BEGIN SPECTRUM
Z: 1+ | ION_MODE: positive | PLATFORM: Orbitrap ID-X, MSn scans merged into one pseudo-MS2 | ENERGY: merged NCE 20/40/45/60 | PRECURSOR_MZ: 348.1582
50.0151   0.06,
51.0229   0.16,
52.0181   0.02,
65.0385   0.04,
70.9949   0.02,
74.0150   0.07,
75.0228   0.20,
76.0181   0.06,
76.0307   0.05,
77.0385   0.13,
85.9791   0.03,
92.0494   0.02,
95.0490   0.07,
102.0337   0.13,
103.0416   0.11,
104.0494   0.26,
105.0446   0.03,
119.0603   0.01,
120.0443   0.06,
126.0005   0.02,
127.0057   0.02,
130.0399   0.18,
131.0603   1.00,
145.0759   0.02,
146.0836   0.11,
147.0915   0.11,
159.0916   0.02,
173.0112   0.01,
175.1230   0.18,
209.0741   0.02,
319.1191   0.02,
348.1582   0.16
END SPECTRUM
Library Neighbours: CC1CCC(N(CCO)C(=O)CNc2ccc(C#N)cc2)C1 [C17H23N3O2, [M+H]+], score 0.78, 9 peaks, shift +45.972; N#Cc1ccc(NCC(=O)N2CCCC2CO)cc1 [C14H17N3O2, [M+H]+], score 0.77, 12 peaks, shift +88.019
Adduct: [M+H]+
Formula: C17H22ClN5O
Fragments: 175.1230 C11H15N2+, 131.0603 C8H7N2+, 104.0494 C7H6N+, 102.0337 C7H4N+, 75.0228 C6H3+
Diagnostic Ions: 77.0385 = phenyl
Groups: amide; aniline nitrogen; benzene ring; pyrazole; aryl chloride
Smiles: CCN(CC)c1ccc(C=NNC(=O)c2c(Cl)c(C)nn2C)cc1
